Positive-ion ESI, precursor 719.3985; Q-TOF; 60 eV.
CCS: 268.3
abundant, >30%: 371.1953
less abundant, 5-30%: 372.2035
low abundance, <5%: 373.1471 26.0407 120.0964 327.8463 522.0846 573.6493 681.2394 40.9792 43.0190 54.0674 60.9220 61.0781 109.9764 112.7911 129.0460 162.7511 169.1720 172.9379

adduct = [2M+Na]+
formula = C19H28N2O4
precursor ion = C38H56N4NaO8+
groups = amide; methoxy; tertiary amine; benzene ring; pyrrolidine
smiles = COc1cc(OC)cc(C(=O)N2CC(OC)CC2CN2CCCC2)c1
name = (2S,4S)-1-(3,5-dimethoxybenzoyl)-4-methoxy-2-[(pyrrolidin-1-yl)methyl]pyrrolidine
